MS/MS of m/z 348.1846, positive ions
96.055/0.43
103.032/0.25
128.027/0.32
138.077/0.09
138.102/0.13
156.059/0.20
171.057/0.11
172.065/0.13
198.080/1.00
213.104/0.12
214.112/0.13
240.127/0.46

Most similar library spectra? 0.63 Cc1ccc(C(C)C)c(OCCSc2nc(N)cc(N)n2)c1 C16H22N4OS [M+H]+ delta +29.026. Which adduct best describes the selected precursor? [M+H]+. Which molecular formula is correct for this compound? C17H25N5OS. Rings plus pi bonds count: 8. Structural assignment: CCNc1nc(NC(C)C)nc(SCCOc2ccc(C)cc2)n1. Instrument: Orbitrap ID-X. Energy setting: NCE 45%.
